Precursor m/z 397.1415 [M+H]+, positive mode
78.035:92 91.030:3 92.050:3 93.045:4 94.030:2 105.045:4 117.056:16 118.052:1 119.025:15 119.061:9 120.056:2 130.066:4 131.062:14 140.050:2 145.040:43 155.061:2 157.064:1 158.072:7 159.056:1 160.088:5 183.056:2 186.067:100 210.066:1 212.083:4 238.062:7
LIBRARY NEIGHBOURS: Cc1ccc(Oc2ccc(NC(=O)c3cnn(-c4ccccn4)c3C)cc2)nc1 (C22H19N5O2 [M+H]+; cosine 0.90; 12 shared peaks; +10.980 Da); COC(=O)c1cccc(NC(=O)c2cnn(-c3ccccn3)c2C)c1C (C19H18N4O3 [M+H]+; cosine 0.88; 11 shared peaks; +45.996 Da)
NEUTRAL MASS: 396.1335
FORMULA: C22H16N6O2
FRAGMENTS: 186.067 C10H8N3O+, 119.025 C6H3N2O+, 78.035 C5H4N+
GROUPS: amide; nitrile; benzene ring; pyridine; pyrazole
SMILES: Cc1c(C(=O)Nc2ccc(Oc3cccc(C#N)c3)nc2)cnn1-c1ccccn1
INSTRUMENT: Bruker timsTOF Pro 2
COLLISION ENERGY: 60 eV
CCS: 189.4
